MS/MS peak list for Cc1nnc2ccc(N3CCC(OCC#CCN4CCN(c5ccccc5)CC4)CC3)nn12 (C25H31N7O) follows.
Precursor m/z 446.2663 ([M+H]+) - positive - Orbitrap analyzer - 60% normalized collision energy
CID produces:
70.0650:117[C4H8N+] 82.0650:56[C5H8N+] 104.0494:48[C7H6N+] 120.0807:567[C8H10N+] 121.0508:222[C5H5N4+] 132.0807:113[C9H10N+] 135.0665:233[C6H7N4+] 160.0995:72[C10H12N2+] 162.0773:999[C7H8N5+] 175.0979:112[C9H11N4+] 188.0931:206[C9H10N5+] 216.1245:322[C11H14N5+]
